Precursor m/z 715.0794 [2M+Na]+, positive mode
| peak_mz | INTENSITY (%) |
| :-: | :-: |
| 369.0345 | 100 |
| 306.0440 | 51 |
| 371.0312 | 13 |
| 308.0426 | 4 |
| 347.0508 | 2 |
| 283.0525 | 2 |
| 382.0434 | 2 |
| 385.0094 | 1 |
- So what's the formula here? C16H14N2O3S2
- Instrument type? Bruker timsTOF Pro 2
- CE: 20/40/60 eV combined
- Collision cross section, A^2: 253.2
